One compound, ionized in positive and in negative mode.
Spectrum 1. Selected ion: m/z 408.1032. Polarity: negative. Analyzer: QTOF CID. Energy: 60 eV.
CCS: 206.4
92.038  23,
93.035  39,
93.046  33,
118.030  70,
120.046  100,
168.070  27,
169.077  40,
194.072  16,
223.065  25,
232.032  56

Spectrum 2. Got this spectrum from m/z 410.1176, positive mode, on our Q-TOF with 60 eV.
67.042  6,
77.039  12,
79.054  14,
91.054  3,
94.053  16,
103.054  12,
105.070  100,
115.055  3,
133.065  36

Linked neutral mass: 409.1105 from 408.1032 as [M-H]-, 409.1103 from 410.1176 as [M+H]+
Formula: C21H19N3O4S
Fragments: from the [M-H]- precursor, 223.065 C14H9NO2-, 120.046 C7H6NO-, 118.030 C7H4NO-, 93.046 C5H5N2-, 93.035 C6H5O-
Smiles: O=C(NC1CCOc2ccccc21)c1ccc(S(=O)(=O)Nc2ccncc2)cc1
